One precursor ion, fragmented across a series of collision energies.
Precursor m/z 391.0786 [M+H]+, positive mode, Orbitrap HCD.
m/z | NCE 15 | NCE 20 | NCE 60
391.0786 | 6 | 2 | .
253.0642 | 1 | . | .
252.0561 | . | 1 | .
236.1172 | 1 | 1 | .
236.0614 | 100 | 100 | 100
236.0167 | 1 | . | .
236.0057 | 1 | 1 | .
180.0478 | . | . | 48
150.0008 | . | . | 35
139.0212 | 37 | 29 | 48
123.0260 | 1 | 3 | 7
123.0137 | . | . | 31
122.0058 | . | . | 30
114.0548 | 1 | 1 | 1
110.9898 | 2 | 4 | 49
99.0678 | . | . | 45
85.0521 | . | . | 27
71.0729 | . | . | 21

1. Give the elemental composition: C18H18N2O4S2
2. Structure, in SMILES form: Cc1ccc(S(=O)(=O)c2nc(-c3cccs3)oc2N2CCOCC2)cc1
